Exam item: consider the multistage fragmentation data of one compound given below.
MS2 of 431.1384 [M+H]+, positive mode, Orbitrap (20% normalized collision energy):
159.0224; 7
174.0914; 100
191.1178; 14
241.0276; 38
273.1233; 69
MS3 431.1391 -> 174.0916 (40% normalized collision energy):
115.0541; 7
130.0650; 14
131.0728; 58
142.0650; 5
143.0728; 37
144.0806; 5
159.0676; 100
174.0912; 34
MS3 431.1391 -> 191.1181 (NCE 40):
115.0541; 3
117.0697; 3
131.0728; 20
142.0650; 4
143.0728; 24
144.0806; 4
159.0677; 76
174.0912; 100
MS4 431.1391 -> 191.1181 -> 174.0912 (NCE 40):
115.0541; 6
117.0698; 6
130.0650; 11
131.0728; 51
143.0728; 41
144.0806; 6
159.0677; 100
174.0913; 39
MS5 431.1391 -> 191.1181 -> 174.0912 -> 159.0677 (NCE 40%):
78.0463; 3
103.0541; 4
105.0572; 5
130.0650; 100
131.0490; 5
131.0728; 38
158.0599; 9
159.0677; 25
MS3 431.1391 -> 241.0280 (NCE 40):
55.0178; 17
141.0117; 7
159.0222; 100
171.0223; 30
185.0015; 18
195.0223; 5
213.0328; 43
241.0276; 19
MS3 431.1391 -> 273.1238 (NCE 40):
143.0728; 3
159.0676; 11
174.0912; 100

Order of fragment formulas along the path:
C20H23N4O5S+ -(C9H11N3O4S)-> C11H12NO+
C20H23N4O5S+ -(C9H8N2O4S)-> C11H15N2O+ -(H3N)-> C11H12NO+ -(CH3)-> C10H9NO+
C20H23N4O5S+ -(C11H14N2O)-> C9H9N2O4S+
Neutral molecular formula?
C20H22N4O5S
Proposed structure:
COc1ccc2[nH]cc(CCNC(=O)c3sc(NC(=O)CCC(=O)O)nc3C)c2c1
Name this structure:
EiM08-26631
